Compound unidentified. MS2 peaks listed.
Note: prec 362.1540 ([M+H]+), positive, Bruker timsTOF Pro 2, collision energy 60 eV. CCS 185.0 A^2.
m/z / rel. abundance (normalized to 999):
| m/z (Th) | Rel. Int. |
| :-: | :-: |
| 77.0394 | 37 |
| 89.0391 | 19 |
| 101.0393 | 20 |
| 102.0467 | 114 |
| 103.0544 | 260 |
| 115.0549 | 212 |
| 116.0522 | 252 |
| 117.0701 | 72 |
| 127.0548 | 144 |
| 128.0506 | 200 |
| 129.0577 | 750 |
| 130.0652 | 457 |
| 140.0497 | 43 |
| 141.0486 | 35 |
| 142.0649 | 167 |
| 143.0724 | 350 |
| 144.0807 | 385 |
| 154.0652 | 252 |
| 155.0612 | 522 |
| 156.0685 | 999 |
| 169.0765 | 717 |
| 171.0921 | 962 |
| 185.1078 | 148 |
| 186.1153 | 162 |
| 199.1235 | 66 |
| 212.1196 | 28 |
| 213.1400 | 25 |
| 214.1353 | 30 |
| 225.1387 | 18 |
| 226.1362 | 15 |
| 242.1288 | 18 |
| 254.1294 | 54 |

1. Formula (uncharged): C18H23N3O3S
2. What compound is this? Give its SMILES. N(C)(C)c1cc(C(=O)N2CCS(=O)(=O)C(C)(C)C2)nc2ccccc12
3. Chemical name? 4-[4-(dimethylamino)quinoline-2-carbonyl]-2,2-dimethyl-1lambda6-thiomorpholine-1,1-dione
